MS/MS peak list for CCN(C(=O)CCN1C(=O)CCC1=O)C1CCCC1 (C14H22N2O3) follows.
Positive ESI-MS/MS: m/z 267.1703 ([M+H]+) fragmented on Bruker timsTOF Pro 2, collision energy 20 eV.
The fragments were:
267.1700   47 <C14H23N2O3+>; 199.1092   12 <C9H15N2O3+>; 154.0506   100 <C7H8NO3+>; 126.0567   6 <C6H8NO2+>; 114.1281   21 <C7H16N+>
